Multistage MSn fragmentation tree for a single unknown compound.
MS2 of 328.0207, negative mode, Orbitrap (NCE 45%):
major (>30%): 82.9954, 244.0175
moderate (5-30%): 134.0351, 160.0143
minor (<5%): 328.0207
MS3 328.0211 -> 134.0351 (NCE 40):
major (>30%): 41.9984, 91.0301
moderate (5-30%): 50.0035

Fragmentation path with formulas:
C15H10N3O2S2- -(C9H6OS2)-> C6H4N3O-
PRECURSOR_TYPE: [M-H]-. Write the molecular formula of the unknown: C15H11N3O2S2. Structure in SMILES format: O=C(Nc1cccc(NC(=O)c2cccs2)n1)c1cccs1.
